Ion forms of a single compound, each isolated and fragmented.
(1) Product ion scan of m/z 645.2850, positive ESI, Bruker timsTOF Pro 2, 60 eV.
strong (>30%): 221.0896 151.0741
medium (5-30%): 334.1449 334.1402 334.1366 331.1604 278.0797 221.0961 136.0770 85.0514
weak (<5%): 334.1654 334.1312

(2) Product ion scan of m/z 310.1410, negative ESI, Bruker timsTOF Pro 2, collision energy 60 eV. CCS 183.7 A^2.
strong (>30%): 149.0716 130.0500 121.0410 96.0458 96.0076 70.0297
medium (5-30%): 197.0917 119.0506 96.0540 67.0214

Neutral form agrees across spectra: 311.1479 from 645.2850 as [2M+Na]+; 311.1483 from 310.1410 as [M-H]-.
FORMULA: C14H21N3O5
FRAGMENTS: from the [M-H]- precursor, 149.0716 C8H9N2O-, 130.0500 C5H8NO3-, 121.0410 C6H5N2O-, 96.0458 C5H6NO-, 96.0076 C4H2NO2-
SMILES: CC(C)(C)c1noc(CCC(=O)N2CCOCC2C(=O)O)n1
